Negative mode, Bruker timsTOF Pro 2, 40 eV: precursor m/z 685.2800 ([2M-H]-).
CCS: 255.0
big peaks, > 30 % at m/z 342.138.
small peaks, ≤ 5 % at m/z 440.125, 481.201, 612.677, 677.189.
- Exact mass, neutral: 343.1420
- Which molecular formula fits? C19H21NO5
